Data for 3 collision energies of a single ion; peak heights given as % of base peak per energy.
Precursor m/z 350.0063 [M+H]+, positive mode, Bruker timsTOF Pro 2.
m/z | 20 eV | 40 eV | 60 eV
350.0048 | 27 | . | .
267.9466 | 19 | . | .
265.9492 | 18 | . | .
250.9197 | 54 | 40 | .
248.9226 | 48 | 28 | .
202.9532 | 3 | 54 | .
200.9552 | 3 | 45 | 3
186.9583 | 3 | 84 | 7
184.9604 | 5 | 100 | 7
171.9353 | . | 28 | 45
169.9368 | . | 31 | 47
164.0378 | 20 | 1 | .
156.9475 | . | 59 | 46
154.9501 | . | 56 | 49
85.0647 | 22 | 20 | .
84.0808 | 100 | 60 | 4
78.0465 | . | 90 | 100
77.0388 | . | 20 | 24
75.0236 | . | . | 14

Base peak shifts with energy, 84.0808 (C5H10N+) first, then 78.0465 (C6H6+) at the top of the ramp.
Fragment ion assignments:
265.9492 C7H9BrNO3S+; 248.9226 C7H6BrO3S+; 184.9604 C7H6BrO+; 169.9368 C6H3BrO+; 164.0378 C5H10NO3S+; 154.9501 C6H4Br+; 85.0647 C5H9O+; 84.0808 C5H10N+
What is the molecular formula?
C12H16BrNO4S
Candidate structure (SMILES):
COc1ccc(S(=O)(=O)NCC2CCCO2)cc1Br
Which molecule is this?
3-bromo-4-methoxy-N-[(oxolan-2-yl)methyl]benzene-1-sulfonamide
